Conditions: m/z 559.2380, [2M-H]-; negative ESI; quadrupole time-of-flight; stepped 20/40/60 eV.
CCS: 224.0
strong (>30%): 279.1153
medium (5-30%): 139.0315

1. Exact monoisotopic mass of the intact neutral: 280.1223
2. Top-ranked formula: C14H17FN2O3
3. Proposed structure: O=C(NCC1(C(=O)O)CCCCC1)c1cncc(F)c1
4. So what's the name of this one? 1-{[(5-fluoropyridin-3-yl)formamido]methyl}cyclohexane-1-carboxylic acid
